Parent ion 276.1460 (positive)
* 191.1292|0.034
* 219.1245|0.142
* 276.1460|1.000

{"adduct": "[M+H]+", "formula": "C13H17N5O2", "smiles": "CCn1c(C)c(C)n2c3c(=O)n(C)c(=O)n(C)c3nc12", "instrument": "Orbitrap ID-X", "collision_energy": "NCE 20%"}
